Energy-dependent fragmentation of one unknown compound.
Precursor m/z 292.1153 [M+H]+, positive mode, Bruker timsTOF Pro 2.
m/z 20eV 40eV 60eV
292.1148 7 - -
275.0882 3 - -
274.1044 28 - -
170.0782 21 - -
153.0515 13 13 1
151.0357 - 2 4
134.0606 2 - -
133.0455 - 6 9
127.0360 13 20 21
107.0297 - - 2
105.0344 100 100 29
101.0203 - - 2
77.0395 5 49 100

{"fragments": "274.1044 C16H14F2NO+, 170.0782 C9H10F2N+, 153.0515 C9H7F2+, 127.0360 C7H5F2+", "formula": "C16H15F2NO2", "smiles": "O=C(NCC(O)Cc1ccc(F)cc1F)c1ccccc1"}
